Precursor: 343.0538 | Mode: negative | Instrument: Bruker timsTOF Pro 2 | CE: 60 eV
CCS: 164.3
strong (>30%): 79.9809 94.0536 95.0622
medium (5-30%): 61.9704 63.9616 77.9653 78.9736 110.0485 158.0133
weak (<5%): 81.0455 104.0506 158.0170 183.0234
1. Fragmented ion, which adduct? [M-H]-
2. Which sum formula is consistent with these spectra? C12H16N4O4S2
3. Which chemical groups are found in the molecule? aniline nitrogen; sulfonamide; benzene ring; pyrazole
4. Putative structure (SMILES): Cc1n[nH]c(C)c1S(=O)(=O)Nc1ccc(CS(N)(=O)=O)cc1
5. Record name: 3,5-dimethyl-N-[4-(sulfamoylmethyl)phenyl]-1H-pyrazole-4-sulfonamide
